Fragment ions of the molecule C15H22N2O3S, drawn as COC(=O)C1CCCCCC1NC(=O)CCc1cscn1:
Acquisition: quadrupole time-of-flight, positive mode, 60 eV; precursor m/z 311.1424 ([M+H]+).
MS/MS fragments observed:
BIG PEAKS, 30-100%:
85.011, 112.022
MID-SIZE PEAKS, 5-30%:
67.055, 70.995, 95.086, 98.006, 140.017
SMALL PEAKS, 0-5%:
93.071, 114.018, 139.033
Ion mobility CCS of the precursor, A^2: 176.0
